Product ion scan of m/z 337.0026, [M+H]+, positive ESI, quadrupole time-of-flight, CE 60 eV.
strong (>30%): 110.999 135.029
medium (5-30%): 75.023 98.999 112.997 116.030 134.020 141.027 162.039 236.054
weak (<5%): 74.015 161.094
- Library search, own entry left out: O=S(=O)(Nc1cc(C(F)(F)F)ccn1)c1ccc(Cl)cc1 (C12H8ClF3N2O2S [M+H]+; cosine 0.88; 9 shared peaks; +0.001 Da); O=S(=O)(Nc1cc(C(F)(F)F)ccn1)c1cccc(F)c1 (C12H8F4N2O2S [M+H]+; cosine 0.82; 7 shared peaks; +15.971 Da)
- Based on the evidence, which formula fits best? C12H8ClF3N2O2S
- Precursor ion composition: C12H9ClF3N2O2S+
- Annotate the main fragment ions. 110.999 C6H4Cl+; 75.023 C6H3+; 74.015 C6H2+
- Annotated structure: O=S(=O)(Nc1cc(C(F)(F)F)ccn1)c1ccccc1Cl
